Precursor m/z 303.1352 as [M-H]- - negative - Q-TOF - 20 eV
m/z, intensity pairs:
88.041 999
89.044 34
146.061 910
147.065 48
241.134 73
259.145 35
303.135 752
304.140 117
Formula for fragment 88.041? C3H6NO2-. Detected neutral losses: CO2 (carbon dioxide) to 259.145. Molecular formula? C16H20N2O4. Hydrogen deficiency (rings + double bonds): 8. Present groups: carboxylic acid; amide; lactam; benzene ring. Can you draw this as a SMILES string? CN(CC(=O)O)C(=O)CCCN1C(=O)CCc2ccccc21.
